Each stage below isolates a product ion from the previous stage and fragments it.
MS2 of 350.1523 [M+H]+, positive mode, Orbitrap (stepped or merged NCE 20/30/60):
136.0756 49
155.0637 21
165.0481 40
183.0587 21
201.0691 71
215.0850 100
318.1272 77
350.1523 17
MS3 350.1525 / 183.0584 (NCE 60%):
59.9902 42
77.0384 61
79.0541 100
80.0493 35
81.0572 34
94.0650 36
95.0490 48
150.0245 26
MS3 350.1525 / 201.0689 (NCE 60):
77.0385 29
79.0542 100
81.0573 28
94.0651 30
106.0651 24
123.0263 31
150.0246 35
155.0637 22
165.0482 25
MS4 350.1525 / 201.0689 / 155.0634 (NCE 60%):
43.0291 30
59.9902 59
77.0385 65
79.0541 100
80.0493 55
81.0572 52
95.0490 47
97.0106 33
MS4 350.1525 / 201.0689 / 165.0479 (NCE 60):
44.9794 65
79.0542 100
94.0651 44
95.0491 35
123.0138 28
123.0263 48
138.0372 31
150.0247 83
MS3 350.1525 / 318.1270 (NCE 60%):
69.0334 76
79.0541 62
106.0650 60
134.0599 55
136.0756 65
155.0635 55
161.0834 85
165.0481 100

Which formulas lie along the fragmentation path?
C17H24N3O3S+, minus C9H13NO2 gives C8H11N2OS+
C17H24N3O3S+, minus C9H11NO gives C8H13N2O2S+, minus CH2O2 gives C7H11N2S+
C17H24N3O3S+, minus C9H11NO gives C8H13N2O2S+, minus H4O2 gives C8H9N2S+
C17H24N3O3S+, minus CH4O gives C16H20N3O2S+
1. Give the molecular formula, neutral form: C17H23N3O3S
2. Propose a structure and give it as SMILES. c1(C(=O)OC)nc(NC(=O)CCCn2cccc2)sc1CC(C)C
